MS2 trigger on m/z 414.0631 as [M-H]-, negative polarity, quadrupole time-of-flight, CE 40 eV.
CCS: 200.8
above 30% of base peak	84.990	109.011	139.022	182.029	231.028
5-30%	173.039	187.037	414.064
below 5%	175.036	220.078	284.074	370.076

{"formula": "C18H16F3NO5S", "smiles": "O=C(O)CC(NC(=O)c1cc2c(s1)CCOC2)c1ccc(OC(F)(F)F)cc1"}
